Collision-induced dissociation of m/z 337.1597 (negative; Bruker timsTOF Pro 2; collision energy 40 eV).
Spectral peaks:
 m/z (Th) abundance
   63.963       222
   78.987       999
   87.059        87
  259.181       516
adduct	[M-H]-
formula	C17H26N2O3S
precursor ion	C17H25N2O3S-
fragments	259.181 C16H23N2O-, 78.987 CH3O2S-, 63.963 O2S-
smiles	CC(C)C1CC(CNC(=O)CN(C)S(C)(=O)=O)c2ccccc21
